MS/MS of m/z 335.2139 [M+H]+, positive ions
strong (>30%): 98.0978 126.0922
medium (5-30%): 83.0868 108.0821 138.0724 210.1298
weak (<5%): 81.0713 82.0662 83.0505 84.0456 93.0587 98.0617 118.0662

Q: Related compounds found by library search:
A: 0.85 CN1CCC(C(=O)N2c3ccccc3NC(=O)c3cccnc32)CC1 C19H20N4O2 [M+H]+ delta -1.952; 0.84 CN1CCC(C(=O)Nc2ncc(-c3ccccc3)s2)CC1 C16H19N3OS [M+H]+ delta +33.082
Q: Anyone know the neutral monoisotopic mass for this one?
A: 334.2057
Q: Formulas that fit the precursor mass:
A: C12H27FN8S (+0.8 ppm), C19H27FN2O2 (+2.9 ppm), C18H35ClOS (-9.2 ppm); 21 CHNOPSFCl formulas within 10 ppm
Q: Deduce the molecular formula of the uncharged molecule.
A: C19H27FN2O2
Q: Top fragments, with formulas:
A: 210.1298 C12H17FNO+; 138.0724 C8H9FN+; 126.0922 C7H12NO+; 98.0978 C6H12N+; 83.0868 C6H11+
Q: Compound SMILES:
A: CC1CC(C(=O)N2CC(c3cccc(F)c3)OCC2(C)C)CCN1
Q: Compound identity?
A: 2-(3-fluorophenyl)-5,5-dimethyl-4-[(2S,4S)-2-methylpiperidine-4-carbonyl]morpholine
Q: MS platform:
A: Bruker timsTOF Pro 2
Q: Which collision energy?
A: 40 eV
Q: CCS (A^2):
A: 178.8
